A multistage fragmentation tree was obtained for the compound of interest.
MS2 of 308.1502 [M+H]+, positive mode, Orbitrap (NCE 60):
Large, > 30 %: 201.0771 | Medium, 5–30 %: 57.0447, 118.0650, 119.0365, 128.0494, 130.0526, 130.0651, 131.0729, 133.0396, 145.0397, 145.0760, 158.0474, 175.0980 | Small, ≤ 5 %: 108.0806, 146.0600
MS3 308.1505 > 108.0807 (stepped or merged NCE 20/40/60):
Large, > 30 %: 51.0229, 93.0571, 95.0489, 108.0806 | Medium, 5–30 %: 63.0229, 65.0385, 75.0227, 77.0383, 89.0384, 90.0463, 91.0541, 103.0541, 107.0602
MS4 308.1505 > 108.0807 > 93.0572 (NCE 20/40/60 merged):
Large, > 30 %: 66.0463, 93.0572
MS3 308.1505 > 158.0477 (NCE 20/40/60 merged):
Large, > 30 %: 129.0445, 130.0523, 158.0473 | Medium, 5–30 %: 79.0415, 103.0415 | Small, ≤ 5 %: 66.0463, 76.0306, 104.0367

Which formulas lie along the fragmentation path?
C17H18N5O+ -(C10H8N4O)-> C7H10N+ -(CH3)-> C6H7N+
1. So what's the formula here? C17H17N5O
2. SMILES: Cc1cn(-c2ccc(NC(=O)Nc3ccccc3C)cc2)nn1
3. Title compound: DDX3-IN-1
